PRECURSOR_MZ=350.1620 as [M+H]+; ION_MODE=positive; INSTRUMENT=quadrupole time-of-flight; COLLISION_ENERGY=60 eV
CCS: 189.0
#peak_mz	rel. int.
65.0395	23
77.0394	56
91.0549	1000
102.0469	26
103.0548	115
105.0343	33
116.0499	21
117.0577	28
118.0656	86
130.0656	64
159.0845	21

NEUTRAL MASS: 349.1539
PRECURSOR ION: C19H20N5O2+
FRAGMENTS: 130.0656 C9H8N+, 118.0656 C8H8N+, 91.0549 C7H7+, 77.0394 C6H5+
FORMULA: C19H19N5O2
RDBE: 13
GROUPS: amide, benzene ring
SMILES: O=C(CNC(=O)Cn1cc(-c2ccccc2)nn1)NCc1ccccc1
